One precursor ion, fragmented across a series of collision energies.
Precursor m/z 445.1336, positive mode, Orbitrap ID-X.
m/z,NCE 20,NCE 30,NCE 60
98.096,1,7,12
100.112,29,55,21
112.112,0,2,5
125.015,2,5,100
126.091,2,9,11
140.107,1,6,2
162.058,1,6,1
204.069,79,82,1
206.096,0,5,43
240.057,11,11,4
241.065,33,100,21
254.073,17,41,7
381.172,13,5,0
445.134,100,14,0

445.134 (C23H26ClN2O3S+) is most intense at low collision energy but is overtaken by 125.015 (C7H6Cl+) at high collision energy.
1. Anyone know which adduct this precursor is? [M+H]+
2. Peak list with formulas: 240.057 C15H11ClN+; 206.096 C15H12N+; 204.069 C8H14NO3S+; 126.091 C7H12NO+; 125.015 C7H6Cl+; 100.112 C6H14N+; 98.096 C6H12N+
3. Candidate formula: C23H25ClN2O3S
4. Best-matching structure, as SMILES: CC1CCN(C(=O)CS(=O)(=O)c2cn(Cc3ccccc3Cl)c3ccccc23)CC1
